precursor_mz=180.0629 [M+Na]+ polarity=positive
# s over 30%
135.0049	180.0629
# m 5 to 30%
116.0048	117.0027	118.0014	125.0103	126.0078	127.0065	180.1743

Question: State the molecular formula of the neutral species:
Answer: C7H11NO3
Question: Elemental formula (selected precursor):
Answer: C7H11NNaO3+
Question: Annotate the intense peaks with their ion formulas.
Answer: 135.0049 C5H4NaO3+
Question: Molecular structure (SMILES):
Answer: CN(C)C(=O)C1CC1C(=O)O
Question: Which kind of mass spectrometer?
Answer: Orbitrap ID-X
Question: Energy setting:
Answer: 20% (normalized)
